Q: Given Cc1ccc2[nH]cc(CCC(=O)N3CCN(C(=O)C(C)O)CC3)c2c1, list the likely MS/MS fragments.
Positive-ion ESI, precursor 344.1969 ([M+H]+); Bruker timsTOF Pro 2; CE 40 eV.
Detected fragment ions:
{87.0919, 15}[C4H11N2+] {113.1072, 2}[C6H13N2+]
{144.0814, 100}[C10H10N+] {158.0975, 2}[C11H12N+]
{159.1132, 9}[C7H15N2O2+] {186.0913, 7}[C12H12NO+]
CCS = 174.9
